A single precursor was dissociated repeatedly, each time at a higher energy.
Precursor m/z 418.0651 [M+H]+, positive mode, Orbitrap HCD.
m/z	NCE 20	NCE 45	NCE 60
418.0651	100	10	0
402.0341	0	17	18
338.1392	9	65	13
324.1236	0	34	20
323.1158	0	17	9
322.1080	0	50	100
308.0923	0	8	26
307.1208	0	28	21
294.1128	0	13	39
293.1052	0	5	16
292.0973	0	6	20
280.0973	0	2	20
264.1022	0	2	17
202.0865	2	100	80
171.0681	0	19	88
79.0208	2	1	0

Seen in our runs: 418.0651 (C20H21BrNO4+) tops the low-energy scan, 322.1080 (C19H16NO4+) tops the high-energy scan.
{"formula": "C20H20BrNO4", "class": "Benzylisoquinolines", "smiles": "O(C)c1cc2ccnc(Cc3cc(OC)c(OC)cc3Br)c2cc1OC", "name": "1-(2-bromo-4,5-dimethoxybenzyl)-6,7-dimethoxyisoquinoline"}
